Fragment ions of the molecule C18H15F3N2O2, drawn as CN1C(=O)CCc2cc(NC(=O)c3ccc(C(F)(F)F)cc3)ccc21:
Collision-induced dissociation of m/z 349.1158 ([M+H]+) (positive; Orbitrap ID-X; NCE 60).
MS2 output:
349.1157 / 9 "C18H16F3N2O2+"
307.1051 / 10 "C16H14F3N2O+"
176.0940 / 13 "C10H12N2O+"
175.0862 / 12 "C10H11N2O+"
173.0204 / 100 "C8H4F3O+"
161.0704 / 6 "C9H9N2O+"
136.0751 / 9
133.0754 / 10 "C8H9N2+"
